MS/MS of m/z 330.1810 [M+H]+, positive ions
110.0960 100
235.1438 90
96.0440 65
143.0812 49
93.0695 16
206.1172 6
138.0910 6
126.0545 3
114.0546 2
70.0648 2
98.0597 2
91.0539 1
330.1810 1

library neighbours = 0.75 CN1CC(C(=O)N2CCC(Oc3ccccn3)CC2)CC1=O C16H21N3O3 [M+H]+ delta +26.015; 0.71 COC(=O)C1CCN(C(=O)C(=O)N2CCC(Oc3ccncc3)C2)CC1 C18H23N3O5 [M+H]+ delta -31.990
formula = C18H23N3O3
precursor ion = C18H24N3O3+
fragments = 235.1438 C13H19N2O2+, 206.1172 C12H16NO2+, 143.0812 C6H11N2O2+, 138.0910 C8H12NO+, 126.0545 C6H8NO2+, 110.0960 C7H12N+, 96.0440 C5H6NO+, 93.0695 C7H9+
rdbe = 9
groups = amide; lactam; pyridine; piperidine; pyrrolidine
smiles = C(=O)(C1CCC(=O)NC1)N1C2CCC1CC(Oc1ccccn1)C2
instrument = Orbitrap ID-X
collision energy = NCE 30
